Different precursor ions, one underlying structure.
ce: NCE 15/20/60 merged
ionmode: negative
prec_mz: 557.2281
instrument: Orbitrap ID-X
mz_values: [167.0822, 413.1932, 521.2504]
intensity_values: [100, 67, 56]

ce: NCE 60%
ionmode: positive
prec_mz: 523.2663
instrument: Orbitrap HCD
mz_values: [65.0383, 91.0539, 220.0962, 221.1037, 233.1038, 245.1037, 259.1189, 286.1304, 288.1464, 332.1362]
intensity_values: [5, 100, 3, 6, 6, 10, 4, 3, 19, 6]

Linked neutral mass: 522.2587 from 557.2281 as [M+Cl]-; 522.2590 from 523.2663 as [M+H]+
{"formula": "C27H34N6O5", "fragments": "from the [M+Cl]- precursor, 521.2504 C27H33N6O5-, 413.1932 C20H25N6O4-", "smiles": "COc1cc2nc(N3CCN(C(=O)OCc4ccccc4)C(C(=O)NC(C)(C)C)C3)nc(N)c2cc1OC"}
